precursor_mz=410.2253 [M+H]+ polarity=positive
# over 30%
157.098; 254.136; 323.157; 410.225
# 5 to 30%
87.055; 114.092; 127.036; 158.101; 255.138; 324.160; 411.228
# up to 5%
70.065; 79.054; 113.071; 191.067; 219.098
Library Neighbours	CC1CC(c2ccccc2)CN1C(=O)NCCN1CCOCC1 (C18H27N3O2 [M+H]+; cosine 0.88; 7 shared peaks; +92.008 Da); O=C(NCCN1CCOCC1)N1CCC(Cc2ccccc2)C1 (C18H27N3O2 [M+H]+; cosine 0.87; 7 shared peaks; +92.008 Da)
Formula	C21H29F2N3O3
Precursor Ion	C21H30F2N3O3+
Fragments	323.157 C17H21F2N2O2+, 254.136 C14H18F2NO+, 157.098 C7H13N2O2+, 127.036 C7H5F2+, 114.092 C6H12NO+
Neutral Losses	C4H9NO (morpholine) to 323.157
Smiles	C(c1ccc(F)cc1F)C1(O)CC2CCC(C1)N2C(=O)NCCN1CCOCC1
Instrument	Bruker timsTOF Pro 2
Collision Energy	stepped 20/40/60 eV
Ccs	192.8
